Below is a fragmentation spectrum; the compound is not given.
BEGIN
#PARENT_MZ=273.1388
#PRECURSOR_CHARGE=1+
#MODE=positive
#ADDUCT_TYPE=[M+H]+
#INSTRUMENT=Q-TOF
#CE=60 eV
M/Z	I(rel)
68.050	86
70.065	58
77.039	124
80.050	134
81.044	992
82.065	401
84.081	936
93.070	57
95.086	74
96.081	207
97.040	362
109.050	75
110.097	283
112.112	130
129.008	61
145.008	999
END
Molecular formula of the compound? C11H20N4O2S. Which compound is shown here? 1-{1-[(1-methyl-1H-pyrazol-4-yl)sulfonyl]piperidin-2-yl}ethan-1-amine. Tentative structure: CC(N)C1CCCCN1S(=O)(=O)c1cnn(C)c1.
